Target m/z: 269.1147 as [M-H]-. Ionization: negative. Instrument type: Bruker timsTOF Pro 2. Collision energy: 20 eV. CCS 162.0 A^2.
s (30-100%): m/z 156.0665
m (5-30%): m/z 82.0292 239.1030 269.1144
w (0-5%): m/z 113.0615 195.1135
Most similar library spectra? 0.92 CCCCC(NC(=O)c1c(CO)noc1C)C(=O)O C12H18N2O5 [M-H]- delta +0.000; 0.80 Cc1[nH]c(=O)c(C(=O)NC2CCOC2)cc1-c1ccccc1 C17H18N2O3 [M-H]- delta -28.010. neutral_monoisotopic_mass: 270.1216. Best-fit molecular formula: C12H18N2O5. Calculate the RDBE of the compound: 5. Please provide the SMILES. c1(C(=O)NC(CC(C)C)C(=O)O)c(CO)noc1C.
